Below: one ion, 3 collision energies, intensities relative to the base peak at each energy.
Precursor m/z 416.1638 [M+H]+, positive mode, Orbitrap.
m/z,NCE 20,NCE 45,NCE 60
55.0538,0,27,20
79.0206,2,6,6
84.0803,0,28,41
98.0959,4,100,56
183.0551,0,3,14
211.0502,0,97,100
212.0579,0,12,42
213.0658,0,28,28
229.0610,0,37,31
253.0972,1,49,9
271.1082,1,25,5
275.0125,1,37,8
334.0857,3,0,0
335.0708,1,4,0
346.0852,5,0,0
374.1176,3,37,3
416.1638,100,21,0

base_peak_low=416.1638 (C21H26N3O4S+); base_peak_high=211.0502 (C12H7N2O2+)
- For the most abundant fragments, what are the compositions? 374.1176 C18H20N3O4S+; 253.0972 C15H13N2O2+; 213.0658 C12H9N2O2+; 212.0579 C12H8N2O2+; 211.0502 C12H7N2O2+; 183.0551 C11H7N2O+; 98.0959 C6H12N+; 84.0803 C5H10N+
- Neutral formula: C21H25N3O4S
- Name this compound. 8-[(2-METHYLPIPERIDINO)SULFONYL]-11-PROPYLPYRIDO[3,2-B][1,4]BENZOXAZEPIN-10(11H)-ONE
- Putative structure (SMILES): CCCN1C(=O)c2cc(S(=O)(=O)N3CCCCC3C)ccc2Oc2cccnc21
